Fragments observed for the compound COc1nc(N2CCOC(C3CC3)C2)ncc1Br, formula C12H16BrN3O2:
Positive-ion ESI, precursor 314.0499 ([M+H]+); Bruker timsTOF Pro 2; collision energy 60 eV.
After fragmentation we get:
MZ = [229.9918,227.9769,225.9612,213.9611,186.9504,173.9662,158.9550,147.9395,119.9446,119.0480,117.9288,107.0606,83.0608,80.0374]
relInt = [0.074,0.449,0.100,0.714,1.000,0.070,0.179,0.119,0.097,0.086,0.602,0.104,0.244,0.627]
